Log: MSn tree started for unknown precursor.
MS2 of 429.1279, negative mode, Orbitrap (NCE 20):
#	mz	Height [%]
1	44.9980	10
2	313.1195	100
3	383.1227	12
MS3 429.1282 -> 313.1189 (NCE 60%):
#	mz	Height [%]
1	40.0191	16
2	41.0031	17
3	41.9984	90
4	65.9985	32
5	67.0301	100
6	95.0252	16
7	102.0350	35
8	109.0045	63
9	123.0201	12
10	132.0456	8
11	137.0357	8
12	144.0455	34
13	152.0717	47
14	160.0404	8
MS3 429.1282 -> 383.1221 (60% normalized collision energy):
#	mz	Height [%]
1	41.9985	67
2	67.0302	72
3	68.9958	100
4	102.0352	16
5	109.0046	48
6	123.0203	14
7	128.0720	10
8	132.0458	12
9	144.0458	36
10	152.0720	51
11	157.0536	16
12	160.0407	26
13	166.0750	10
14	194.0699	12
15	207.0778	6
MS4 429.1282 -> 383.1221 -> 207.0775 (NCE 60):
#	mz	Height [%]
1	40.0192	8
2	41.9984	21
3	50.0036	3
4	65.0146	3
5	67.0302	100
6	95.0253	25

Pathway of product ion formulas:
C19H20F3N2O6- -(C2H3F3O2)-> C17H17N2O4-
C19H20F3N2O6- -(CH2O2)-> C18H18F3N2O4- -(C8H7F3O)-> C10H11N2O3-
Question: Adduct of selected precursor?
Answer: [M+HCOO]-
Question: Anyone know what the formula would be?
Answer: C18H19F3N2O4
Question: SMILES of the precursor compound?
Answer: O=C(NCC(O)(c1ccccc1)C(F)(F)F)c1coc(C2CCOCC2)n1
